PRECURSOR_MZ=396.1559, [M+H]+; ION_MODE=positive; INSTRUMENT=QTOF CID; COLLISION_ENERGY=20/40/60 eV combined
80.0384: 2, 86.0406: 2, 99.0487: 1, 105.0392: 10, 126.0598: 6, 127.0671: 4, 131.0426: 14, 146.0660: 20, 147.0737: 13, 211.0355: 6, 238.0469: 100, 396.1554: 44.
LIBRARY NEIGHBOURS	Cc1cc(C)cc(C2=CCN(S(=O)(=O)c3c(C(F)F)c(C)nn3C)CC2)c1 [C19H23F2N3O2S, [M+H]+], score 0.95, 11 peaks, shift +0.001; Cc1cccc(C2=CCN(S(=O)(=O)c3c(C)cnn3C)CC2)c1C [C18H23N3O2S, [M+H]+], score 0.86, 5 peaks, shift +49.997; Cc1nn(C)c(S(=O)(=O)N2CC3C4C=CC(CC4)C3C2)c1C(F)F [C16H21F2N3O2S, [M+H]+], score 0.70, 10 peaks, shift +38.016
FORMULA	C19H23F2N3O2S
PRECURSOR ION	C19H24F2N3O2S+
FRAGMENTS	147.0737 C6H9F2N2+; 131.0426 C5H5F2N2+; 127.0671 C6H8FN2+
GROUPS	sulfonamide, benzene ring, pyrazole
SMILES	CCc1ccc(C2=CCN(S(=O)(=O)c3c(C(F)F)c(C)nn3C)CC2)cc1
